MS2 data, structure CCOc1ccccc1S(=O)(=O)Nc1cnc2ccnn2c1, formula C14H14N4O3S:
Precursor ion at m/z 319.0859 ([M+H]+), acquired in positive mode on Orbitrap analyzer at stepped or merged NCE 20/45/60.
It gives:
strong (>30%): 107.0474 134.0584 141.0003 319.0857
medium (5-30%): 106.0396 113.0052 133.0507 135.0663 180.9843 215.0235
weak (<5%): 65.0382 125.0053 162.9736 203.0373
